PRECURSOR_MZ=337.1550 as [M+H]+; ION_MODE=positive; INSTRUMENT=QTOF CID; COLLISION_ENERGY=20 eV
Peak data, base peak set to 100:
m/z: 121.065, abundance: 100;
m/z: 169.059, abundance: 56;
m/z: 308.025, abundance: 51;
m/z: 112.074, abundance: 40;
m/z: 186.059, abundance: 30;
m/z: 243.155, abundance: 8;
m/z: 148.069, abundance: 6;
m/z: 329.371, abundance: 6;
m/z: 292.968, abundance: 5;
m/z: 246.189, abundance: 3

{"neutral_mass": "336.1474", "precursor_ion": "C20H21N2O3+", "fragments": "121.065 C8H9O+", "diagnostic_ions": "121.065 = methoxybenzyl", "formula": "C20H20N2O3", "rdbe": "12", "groups": "amide; methoxy; benzene ring; pyridine", "smiles": "COc1ccc(CN(C)C(=O)Cn2ccc3ccccc3c2=O)cc1"}
